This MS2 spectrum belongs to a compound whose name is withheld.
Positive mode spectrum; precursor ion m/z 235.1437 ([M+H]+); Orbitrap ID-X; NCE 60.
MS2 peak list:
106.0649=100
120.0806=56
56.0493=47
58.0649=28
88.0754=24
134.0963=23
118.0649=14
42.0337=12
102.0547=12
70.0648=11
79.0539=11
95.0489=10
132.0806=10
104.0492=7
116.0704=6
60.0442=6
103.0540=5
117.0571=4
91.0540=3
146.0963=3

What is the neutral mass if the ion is [M+H]+? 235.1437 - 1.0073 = 234.1364 Da.
My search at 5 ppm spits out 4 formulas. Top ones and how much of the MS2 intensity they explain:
C13H18N2O2 -1.7 ppm, 100%
C8H19ClN6 +1.9 ppm, 25%
C6H18N8S -4.7 ppm, 28%
C6H15FN8O +4.9 ppm, 95%
C13H18N2O2 explains m/z 102.0547 as C4H8NO2+, a fragment for which C6H15FN8O has no subformula.
Top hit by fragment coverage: C13H18N2O2 [-1.7 ppm, RDBE 6]
Diagnostic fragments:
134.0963 C9H12N+, loss of C4H7NO2
120.0806 C8H10N+, loss of C5H9NO2
118.0649 C8H8N+, loss of C5H11NO2
106.0649 C7H8N+, loss of C6H11NO2
102.0547 C4H8NO2+, loss of C9H11N
88.0754 C4H10NO+, loss of C9H9NO
58.0649 C3H8N+, loss of C10H11NO2
56.0493 C3H6N+, loss of C10H13NO2
42.0337 C2H4N+, loss of C11H15NO2
Record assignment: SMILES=C1CCN(c2ccccc2)CCN1CC(=O)O; formula=C13H18N2O2
Isomers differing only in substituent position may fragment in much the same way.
